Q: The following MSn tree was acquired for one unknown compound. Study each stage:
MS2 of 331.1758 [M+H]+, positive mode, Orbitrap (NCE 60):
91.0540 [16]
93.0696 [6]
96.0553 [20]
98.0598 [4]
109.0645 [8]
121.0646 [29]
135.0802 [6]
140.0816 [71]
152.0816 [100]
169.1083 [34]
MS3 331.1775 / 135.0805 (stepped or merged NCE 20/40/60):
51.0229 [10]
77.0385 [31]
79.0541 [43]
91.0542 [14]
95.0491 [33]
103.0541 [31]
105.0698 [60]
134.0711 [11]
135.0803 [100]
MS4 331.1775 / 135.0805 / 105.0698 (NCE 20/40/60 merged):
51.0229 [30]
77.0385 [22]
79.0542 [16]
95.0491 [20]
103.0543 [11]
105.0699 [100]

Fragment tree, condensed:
C17H23N4O3+, minus C8H12N4O2 gives C9H11O+, minus CH2O gives C8H9+
What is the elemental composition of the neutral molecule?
C17H22N4O3
SMILES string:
c1ccc(CCC(=O)NCc2nnc3n2CCOCC3)c(OC)c1
